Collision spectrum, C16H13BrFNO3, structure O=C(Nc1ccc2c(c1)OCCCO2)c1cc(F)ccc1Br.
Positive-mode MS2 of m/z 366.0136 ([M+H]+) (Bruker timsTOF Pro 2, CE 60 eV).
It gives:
dominant, 30-100%: [172.940 / 200.937]
intermediate, 5-30%: [94.021]
minor, 0-5%: [109.029 / 123.025 / 136.040]
Collision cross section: 172.4
